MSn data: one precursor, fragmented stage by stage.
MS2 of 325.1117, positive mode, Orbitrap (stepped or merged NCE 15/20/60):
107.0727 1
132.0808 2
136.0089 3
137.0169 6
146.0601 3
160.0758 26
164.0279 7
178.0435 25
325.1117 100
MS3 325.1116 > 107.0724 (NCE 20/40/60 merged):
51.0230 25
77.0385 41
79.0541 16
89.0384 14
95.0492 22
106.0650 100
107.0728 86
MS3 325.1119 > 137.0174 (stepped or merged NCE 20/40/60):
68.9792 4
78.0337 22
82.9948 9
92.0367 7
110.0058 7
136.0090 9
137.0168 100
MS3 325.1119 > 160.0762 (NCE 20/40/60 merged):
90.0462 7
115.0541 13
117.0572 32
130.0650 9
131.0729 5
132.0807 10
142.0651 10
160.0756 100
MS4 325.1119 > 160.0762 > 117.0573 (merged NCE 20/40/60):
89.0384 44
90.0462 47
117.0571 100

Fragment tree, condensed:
C17H17N4OS+ -(C10H8N3OS)-> C7H9N+
C17H17N4OS+ -(C11H12N2O)-> C6H5N2S+
C17H17N4OS+ -(C7H7N3S)-> C10H10NO+ -(C2H3O)-> C8H7N+
Q: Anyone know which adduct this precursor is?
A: [M+H]+
Q: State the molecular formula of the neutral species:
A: C17H16N4OS
Q: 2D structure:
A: O=c1cccc2n1CC1CC2CN(c2nc3cnccc3s2)C1
